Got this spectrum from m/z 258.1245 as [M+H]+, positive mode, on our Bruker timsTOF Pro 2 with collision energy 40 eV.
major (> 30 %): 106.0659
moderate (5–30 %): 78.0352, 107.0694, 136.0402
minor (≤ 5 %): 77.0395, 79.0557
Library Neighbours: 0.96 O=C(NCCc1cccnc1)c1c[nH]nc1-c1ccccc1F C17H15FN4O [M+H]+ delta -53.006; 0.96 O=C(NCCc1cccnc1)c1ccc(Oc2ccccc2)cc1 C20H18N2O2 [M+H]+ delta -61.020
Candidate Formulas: C6H17ClFN7O (+2.0 ppm), C14H15N3O2 (+3.1 ppm), C8H17F2N3O4 (-5.8 ppm), C9H21FNO4P (-7.8 ppm), C9H15F4N3O (+8.2 ppm); 16 CHNOPSFCl formulas within 10 ppm
Formula: C14H15N3O2
Fragments: 136.0402 C7H6NO2+, 106.0659 C7H8N+, 78.0352 C5H4N+
Groups: amide; pyridine
Smiles: CC(NC(=O)c1cc(C2CC2)on1)c1ccccn1
